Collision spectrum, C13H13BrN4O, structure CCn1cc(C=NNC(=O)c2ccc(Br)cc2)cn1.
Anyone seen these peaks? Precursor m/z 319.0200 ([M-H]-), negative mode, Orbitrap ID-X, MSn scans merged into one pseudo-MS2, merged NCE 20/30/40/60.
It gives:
41.9982|31 64.0066|72 65.0144|54 78.9184|33 92.0252|85 163.0623|28 246.9510|100 319.0187|80
